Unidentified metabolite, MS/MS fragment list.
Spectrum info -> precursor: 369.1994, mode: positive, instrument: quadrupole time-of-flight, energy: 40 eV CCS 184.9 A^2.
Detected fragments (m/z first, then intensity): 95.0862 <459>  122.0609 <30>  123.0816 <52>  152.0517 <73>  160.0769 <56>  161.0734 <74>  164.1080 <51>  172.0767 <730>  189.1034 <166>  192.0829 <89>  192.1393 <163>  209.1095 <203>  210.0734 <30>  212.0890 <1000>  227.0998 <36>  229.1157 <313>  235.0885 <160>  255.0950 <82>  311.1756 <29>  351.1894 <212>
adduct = [M+H]+
formula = C19H26F2N2O3
smiles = c1(N2CCC(NC(=O)CC3(O)CCCCC3)C2)ccccc1OC(F)F
name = N-{1-[2-(difluoromethoxy)phenyl]pyrrolidin-3-yl}-2-(1-hydroxycyclohexyl)acetamide
